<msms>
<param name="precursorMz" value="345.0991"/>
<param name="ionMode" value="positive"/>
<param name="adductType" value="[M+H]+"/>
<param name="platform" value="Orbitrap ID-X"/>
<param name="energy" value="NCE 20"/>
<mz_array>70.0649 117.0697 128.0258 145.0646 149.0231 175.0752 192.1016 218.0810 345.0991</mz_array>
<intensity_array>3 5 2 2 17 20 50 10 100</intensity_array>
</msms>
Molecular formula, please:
C18H17ClN2O3
Top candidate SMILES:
N(C(=O)N1CCC(c2ccc3c(c2)OCO3)C1)c1ccccc1Cl
